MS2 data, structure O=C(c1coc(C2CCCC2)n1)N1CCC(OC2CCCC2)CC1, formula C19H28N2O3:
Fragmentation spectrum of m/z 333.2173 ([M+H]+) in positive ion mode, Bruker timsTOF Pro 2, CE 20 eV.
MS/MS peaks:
MZ 164.0718 | height 11
MZ 182.0825 | height 2
MZ 193.0982 | height 15
MZ 247.1448 | height 100
MZ 265.1556 | height 25
MZ 333.2176 | height 89
Ion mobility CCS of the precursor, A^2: 189.1
